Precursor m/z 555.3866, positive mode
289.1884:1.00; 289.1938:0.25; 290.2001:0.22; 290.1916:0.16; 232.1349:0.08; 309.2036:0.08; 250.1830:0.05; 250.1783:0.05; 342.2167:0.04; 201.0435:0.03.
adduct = [2M+Na]+
formula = C15H26N2O2
groups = alcohol; urea
smiles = CC(C)(CO)NC(=O)NC12CC3CC(CC(C3)C1)C2
instrument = Bruker timsTOF Pro 2
collision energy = 20 eV
ccs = 243.6
